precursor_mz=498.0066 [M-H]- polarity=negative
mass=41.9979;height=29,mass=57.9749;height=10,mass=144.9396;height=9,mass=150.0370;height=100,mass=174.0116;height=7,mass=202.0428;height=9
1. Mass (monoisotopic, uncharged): 499.0136
2. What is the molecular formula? C21H18BrN5OS2
3. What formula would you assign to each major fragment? 41.9979 CNO-
4. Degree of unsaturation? 15
5. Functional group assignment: amide, nitrile, benzene ring, thiophene, pyrazole, aryl bromide
6. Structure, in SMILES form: N(C(=S)NC(=O)c1ccc(Cn2cc(Br)cn2)cc1)c1sc2c(c1C#N)CCCC2
7. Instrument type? Orbitrap ID-X
8. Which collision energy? NCE 60%
